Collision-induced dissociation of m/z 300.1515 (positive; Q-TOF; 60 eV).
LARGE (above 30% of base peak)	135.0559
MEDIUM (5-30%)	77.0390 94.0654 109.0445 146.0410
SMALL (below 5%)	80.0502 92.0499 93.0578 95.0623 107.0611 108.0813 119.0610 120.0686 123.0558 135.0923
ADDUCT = [M+H]+
FORMULA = C17H18FN3O
FRAGMENTS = 146.0410 C9H5FN+, 135.0559 C7H7N2O+, 123.0558 C6H7N2O+, 120.0686 C7H8N2+, 109.0445 C7H6F+, 93.0578 C6H7N+, 77.0390 C6H5+
RDBE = 10
GROUPS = amide, benzene ring, pyrazole, aryl fluoride
NAME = 1-(3-cyclobutyl-1-methyl-1H-pyrazole-4-carbonyl)-5-fluoro-2,3-dihydro-1H-indole
SMILES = c12cc(F)ccc1N(C(=O)c1cn(C)nc1C1CCC1)CC2
